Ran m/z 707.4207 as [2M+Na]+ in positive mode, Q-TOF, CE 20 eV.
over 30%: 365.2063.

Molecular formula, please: C18H26N6O
Present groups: methoxy, pyrrolidine
Q: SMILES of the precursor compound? COCc1n[nH]c(C2CN(c3nccnc3C(C)C)CC2C2CC2)n1
